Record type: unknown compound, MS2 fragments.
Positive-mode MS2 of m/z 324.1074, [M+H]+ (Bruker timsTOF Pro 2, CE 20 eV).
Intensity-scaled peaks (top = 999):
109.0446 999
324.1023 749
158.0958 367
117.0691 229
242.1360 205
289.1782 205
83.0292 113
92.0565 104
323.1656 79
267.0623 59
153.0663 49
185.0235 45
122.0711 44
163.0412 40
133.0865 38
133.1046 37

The [M+H]+ assignment implies a neutral mass of 324.1074 - 1.0073 = 323.1001 Da.
Mass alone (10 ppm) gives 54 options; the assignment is C16H18FNO3S, error +3.0 ppm, RDBE 8.
Key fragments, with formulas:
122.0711 C8H10O+, loss of C8H9FNO2S
117.0691 C9H9+, loss of C7H10FNO3S
109.0446 C7H6F+, loss of C9H13NO3S; fluorobenzyl
Substructure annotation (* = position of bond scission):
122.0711 *C(O)Cc1ccccc1
117.0691 *CC(*)Cc1ccccc1
109.0446 *Cc1cccc(F)c1
Candidate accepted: O=S(=O)(Cc1cccc(F)c1)NCC(O)Cc1ccccc1, C16H18FNO3S.
